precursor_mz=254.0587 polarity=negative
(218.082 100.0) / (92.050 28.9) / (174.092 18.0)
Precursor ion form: [M+Cl]-. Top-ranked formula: C12H13NO3. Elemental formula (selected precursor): C12H13ClNO3-. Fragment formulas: 218.082 C12H12NO3-, 174.092 C11H12NO-, 92.050 C6H6N-. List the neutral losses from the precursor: ClH (hydrogen chloride) to 218.082. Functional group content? carboxylic acid; amide; benzene ring. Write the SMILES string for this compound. CC1CC1C(=O)Nc1ccc(C(=O)O)cc1. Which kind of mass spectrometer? Orbitrap ID-X. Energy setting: stepped or merged NCE 15/20/60.
